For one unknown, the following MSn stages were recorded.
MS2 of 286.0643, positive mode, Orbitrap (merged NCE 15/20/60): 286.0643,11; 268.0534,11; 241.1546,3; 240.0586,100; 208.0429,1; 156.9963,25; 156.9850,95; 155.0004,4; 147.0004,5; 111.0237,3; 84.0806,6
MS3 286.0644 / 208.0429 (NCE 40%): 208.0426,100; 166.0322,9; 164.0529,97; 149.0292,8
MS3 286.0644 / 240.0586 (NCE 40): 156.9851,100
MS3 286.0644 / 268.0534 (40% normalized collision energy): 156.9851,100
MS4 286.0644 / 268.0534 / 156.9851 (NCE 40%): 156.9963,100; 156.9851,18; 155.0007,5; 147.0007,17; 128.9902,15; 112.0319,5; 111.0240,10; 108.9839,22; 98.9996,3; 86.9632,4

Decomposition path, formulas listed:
C13H14ClFNO3+, minus CH2O2 gives C12H12ClFNO+
C13H14ClFNO3+, minus H2O gives C13H12ClFNO2+, minus C6H9NO gives C7H3ClFO+
Adduct: [M+H]+
Formula: C13H13ClFNO3
Smiles: O=C(NC1(C(=O)O)CCCC1)c1cccc(F)c1Cl
